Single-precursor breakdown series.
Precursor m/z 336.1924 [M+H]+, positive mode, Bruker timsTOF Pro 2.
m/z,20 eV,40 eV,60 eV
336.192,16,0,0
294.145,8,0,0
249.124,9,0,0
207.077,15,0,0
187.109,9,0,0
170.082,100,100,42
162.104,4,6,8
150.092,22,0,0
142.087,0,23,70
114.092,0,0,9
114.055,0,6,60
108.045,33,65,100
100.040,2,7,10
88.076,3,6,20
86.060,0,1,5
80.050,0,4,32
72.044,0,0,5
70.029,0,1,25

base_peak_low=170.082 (C8H12NO3+); base_peak_high=108.045 (C6H6NO+)
Main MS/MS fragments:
207.077 C10H11N2O3+; 170.082 C8H12NO3+; 150.092 C9H12NO+; 142.087 C7H12NO2+; 114.055 C5H8NO2+; 108.045 C6H6NO+; 88.076 C4H10NO+; 80.050 C5H6N+
Neutral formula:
C17H25N3O4
Output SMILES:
C(=O)(CCC(=O)NCc1ccc(OC(C)C)nc1)N1CCOCC1
